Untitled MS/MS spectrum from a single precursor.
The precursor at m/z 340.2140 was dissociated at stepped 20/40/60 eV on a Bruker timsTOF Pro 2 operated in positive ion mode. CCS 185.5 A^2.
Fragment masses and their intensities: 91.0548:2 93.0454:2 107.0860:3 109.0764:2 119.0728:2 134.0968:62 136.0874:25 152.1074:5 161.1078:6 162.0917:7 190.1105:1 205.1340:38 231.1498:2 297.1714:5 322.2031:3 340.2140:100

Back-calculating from [M+H]+, 340.2140 - 1.0073 yields a neutral mass of 339.2067 Da.
My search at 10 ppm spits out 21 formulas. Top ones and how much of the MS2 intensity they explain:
C16H26FN5O2 -1.0 ppm, 100%
C19H25N5O +2.4 ppm, 100%
C17H30N3O2P -2.5 ppm, 97%
C16H29N5OS -7.5 ppm, 95%
Coverage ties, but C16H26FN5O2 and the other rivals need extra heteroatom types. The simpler C19H25N5O is right (+2.4 ppm; RDBE 10).
Explaining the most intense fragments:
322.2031 C19H24N5+, loss of water (H2O)
297.1714 C17H21N4O+, loss of C2H5N
205.1340 C12H17N2O+, loss of C7H9N3
162.0917 C10H12NO+, loss of C9H14N4
161.1078 C10H13N2+, loss of C9H13N3O
136.0874 C7H10N3+, loss of C12H16N2O
134.0968 C9H12N+, loss of C10H14N4O
Observed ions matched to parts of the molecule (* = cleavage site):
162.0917 *C(=O)c1ccc(C(C)(C)C)cn1
134.0968 *c1ccc(C(C)(C)C)cn1
The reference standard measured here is 2-[4-(5-tert-butylpyridine-2-carbonyl)piperazin-1-yl]-3-methylpyrazine, C19H25N5O, CC(C)(C)c1ccc(C(=O)N2CCN(c3nccnc3C)CC2)nc1.
Isomers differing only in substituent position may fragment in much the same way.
